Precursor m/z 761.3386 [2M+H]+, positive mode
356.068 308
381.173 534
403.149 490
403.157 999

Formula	C21H21FN4O2
Precursor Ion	C42H43F2N8O4+
Instrument	Bruker timsTOF Pro 2
Collision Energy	40 eV
Ccs	254.4
